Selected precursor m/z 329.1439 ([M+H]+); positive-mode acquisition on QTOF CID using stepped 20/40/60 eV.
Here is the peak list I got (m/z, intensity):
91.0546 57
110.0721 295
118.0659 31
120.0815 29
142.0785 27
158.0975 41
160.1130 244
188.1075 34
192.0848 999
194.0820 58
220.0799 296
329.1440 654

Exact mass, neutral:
328.1358
Formula, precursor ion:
C17H21N4OS+
Which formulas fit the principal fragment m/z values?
220.0799 C12H14NOS+; 192.0848 C11H14NS+; 110.0721 C5H8N3+
Annotation, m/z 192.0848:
C11H14NS+
m/z 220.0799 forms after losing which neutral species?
C5H7N3
Write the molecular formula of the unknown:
C17H20N4OS
Determine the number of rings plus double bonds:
10
Please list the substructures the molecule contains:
lactam; thioether; benzene ring
Any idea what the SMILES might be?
Cc1ccc(N2CCCC(Sc3nncn3C3CC3)C2=O)cc1
